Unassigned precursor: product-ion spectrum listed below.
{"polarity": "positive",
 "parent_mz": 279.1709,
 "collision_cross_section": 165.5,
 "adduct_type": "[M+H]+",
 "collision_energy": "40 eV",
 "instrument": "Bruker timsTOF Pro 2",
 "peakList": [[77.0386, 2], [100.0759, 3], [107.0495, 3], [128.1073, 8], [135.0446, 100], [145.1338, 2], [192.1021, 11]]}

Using [M+H]+, the arithmetic 279.1709 - 1.0073 gives 278.1636 Da for M.
Candidate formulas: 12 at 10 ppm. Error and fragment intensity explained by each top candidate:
C8H22N8OS -0.4 ppm, 88%
C15H22N2O3 +2.1 ppm, 100%
C10H23ClN6O +5.2 ppm, 96%
C15H22N2O3 explains the most fragment signal, so it is taken as the formula (+2.1 ppm, 6 rings plus double bonds).
Candidate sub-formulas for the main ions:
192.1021 C11H14NO2+, loss of morpholine (C4H9NO)
135.0446 C8H7O2+, loss of C7H16N2O
128.1073 C7H14NO+, loss of C8H9NO2
107.0495 C7H7O+, loss of C8H16N2O2
100.0759 C5H10NO+, loss of C10H13NO2; methylene-morpholinium
Candidate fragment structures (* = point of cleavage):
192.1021 *CCCNC(=O)c1ccc(C)cc1O
135.0446 *C(=O)c1ccc(C)cc1O
128.1073 *CCCN1CCOCC1
107.0495 *c1ccc(C)cc1O
So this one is 2-hydroxy-4-methyl-N-[3-(morpholin-4-yl)propyl]benzamide, C15H22N2O3, with SMILES Cc1ccc(C(=O)NCCCN2CCOCC2)c(O)c1.
